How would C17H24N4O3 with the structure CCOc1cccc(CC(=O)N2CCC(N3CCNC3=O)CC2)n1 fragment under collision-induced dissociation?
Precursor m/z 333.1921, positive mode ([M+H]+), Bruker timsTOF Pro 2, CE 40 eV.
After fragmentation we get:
136.076	100	C8H10NO+
84.081	47	C5H10N+
164.072	47	C9H10NO2+
136.040	45	C7H6NO2+
170.129	40	C8H16N3O+
108.045	31	C6H6NO+
80.050	20	C5H6N+
153.102	8	C8H13N2O+
81.033	5	C5H5O+
93.070	5	C7H9+
125.071	3	C6H9N2O+
87.055	3	C3H7N2O+
108.081	3	C7H10N+
91.054	2	C7H7+
77.038	2	C6H5+
Collision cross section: 175.7
